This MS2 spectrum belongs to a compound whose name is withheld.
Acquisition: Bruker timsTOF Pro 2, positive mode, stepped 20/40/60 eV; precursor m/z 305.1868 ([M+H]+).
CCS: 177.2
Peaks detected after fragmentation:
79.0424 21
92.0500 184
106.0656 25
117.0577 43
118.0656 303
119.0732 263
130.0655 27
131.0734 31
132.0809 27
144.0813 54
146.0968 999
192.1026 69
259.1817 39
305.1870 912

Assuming [M+H]+, subtracting the adduct gives 305.1868 - 1.0073 = 304.1795 Da for the neutral.
16 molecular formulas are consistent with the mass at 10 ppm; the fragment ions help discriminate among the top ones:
C17H24N2O3 +2.7 ppm, 98%
C15H21FN6 -5.4 ppm, 94%
C10H21FN8O2 +7.8 ppm, 31%
C12H22F2N6O -9.2 ppm, 29%
The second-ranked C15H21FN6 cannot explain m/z 192.1026, whereas C17H24N2O3 assigns it as C11H14NO2+.
The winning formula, C17H24N2O3, shows a +2.7 ppm deviation and RDBE 7.
Fragment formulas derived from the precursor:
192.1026 C11H14NO2+, loss of C6H11NO
146.0968 C10H12N+, loss of C7H13NO3
144.0813 C10H10N+, loss of C7H15NO3
119.0732 C8H9N+, loss of C9H16NO3
118.0656 C8H8N+, loss of C9H17NO3
117.0577 C8H7N+, loss of C9H18NO3
92.0500 C6H6N+, loss of C11H19NO3
Fragment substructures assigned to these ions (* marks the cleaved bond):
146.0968 *C1(c2cccnc2)CCCC1
144.0813 *C1(c2cccnc2)CCCC1
What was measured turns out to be C(CC(C)C)(NC(=O)C1(c2cccnc2)CCCC1)C(=O)O, i.e. C17H24N2O3.
